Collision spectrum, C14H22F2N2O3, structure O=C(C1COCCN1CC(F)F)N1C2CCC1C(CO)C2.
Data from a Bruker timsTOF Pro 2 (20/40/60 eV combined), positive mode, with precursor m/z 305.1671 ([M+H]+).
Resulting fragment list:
(92.031, 2)
(94.047, 5)
(120.063, 9)
(122.078, 10)
(128.108, 9)
(150.074, 100)
(305.168, 12)
